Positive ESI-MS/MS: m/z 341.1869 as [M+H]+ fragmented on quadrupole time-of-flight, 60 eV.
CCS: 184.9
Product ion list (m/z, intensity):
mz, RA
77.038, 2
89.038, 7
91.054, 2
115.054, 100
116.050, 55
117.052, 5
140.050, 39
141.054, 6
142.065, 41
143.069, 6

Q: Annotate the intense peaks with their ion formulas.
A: 142.065 C10H8N+; 116.050 C8H6N+; 115.054 C9H7+
Q: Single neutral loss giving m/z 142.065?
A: C10H17NO3
Q: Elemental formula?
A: C20H24N2O3
Q: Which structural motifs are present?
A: amide; nitrile; benzene ring; morpholine
Q: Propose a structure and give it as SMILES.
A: c1cc(C2(C(=O)N3CC(C)OC4(CCOCC4)C3)CC2)ccc1C#N
Q: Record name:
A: 4-(1-{2-methyl-1,9-dioxa-4-azaspiro[5.5]undecane-4-carbonyl}cyclopropyl)benzonitrile
